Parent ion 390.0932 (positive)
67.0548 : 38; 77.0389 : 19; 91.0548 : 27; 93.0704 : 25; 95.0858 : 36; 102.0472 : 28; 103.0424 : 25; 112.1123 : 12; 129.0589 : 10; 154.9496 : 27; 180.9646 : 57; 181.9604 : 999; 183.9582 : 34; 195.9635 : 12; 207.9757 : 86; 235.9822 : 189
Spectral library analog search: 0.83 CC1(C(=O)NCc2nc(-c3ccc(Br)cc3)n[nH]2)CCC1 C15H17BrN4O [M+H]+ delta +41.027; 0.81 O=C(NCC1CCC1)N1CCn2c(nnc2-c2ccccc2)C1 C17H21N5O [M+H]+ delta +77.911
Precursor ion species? [M+H]+
Theoretical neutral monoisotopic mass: 389.0851
Which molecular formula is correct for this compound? C17H20BrN5O
Major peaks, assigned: 235.9822 C9H7BrN3+; 95.0858 C7H11+; 67.0548 C5H7+
Which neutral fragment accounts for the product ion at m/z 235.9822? C8H14N2O
What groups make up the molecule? urea, benzene ring, aryl bromide
Inferred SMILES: O=C(NCc1nc(-c2ccc(Br)cc2)n[nH]1)N1CC(CC2CC2)C1
Name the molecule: N-{[3-(4-bromophenyl)-1H-1,2,4-triazol-5-yl]methyl}-3-(cyclopropylmethyl)azetidine-1-carboxamide
Instrument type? Bruker timsTOF Pro 2
CE: 60 eV
Collision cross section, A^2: 195.6
